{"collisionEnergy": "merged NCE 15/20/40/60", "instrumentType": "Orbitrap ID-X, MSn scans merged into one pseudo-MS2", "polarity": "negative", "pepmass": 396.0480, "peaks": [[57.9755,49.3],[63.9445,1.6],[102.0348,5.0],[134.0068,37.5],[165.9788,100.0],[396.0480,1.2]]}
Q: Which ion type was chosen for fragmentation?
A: [M-H]-
Q: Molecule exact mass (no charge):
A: 397.0555
Q: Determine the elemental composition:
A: C19H15N3O3S2
Q: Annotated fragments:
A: 165.9788 C7H4NS2-; 134.0068 C7H4NS-
Q: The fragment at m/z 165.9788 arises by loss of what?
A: C12H10N2O3
Q: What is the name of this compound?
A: Tyrphostin AG 825
Q: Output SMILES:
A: COc1cc(C=C(C#N)C(N)=O)cc(CSc2nc3ccccc3s2)c1O
